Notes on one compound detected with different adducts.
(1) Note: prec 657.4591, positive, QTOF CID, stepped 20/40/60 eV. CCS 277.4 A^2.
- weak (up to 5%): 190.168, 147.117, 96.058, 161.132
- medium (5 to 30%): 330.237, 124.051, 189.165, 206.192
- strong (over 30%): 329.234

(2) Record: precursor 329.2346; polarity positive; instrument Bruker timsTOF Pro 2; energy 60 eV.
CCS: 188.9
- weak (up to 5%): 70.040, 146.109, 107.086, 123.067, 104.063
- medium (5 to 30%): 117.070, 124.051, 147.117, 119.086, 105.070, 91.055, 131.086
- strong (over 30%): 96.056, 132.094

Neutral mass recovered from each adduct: 328.2259 from 657.4591 as [2M+H]+; 328.2273 from 329.2346 as [M+H]+.
1. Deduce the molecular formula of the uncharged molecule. C19H28N4O
2. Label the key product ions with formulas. from the [2M+H]+ precursor, 329.234 C19H29N4O+; 206.192 C14H24N+; 189.165 C14H21+; 124.051 C5H6N3O+
3. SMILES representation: CC(C)(C)c1ccc(C(C)(C)CNC(=O)CCc2nnc[nH]2)cc1
